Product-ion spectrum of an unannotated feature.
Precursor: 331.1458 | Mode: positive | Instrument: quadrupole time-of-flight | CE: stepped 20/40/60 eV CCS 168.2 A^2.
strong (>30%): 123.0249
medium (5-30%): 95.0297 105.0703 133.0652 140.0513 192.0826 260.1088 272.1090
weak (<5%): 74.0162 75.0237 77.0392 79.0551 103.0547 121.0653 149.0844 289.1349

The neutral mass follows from [M+H]+ as 331.1458 - 1.0073 = 330.1385 Da.
10 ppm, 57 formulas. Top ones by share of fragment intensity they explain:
C11H19FN8OS -0.4 ppm, 100%
C18H19FN2O3 +1.7 ppm, 100%
C15H20F2N2O4 -1.8 ppm, 100%
C11H16F2N8O2 +6.3 ppm, 100%
On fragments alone C18H19FN2O3 and C15H20F2N2O4 are a draw. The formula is C18H19FN2O3 (+1.7 ppm, RDBE 10).
Explained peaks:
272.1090 C16H15FNO2+, loss of C2H5NO
192.0826 C11H11FNO+, loss of C7H9NO2
140.0513 C7H7FNO+, loss of C11H13NO2
133.0652 C9H9O+, loss of C9H11FN2O2
123.0249 C7H4FO+, loss of C11H16N2O2
105.0703 C8H9+, loss of C10H11FN2O3
95.0297 C6H4F+, loss of C12H16N2O3
Best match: N-({5-[1-(2-fluorobenzoyl)pyrrolidin-2-yl]furan-2-yl}methyl)acetamide (C18H19FN2O3), SMILES O=C(c1ccccc1F)N1CCCC1c1ccc(CNC(C)=O)o1
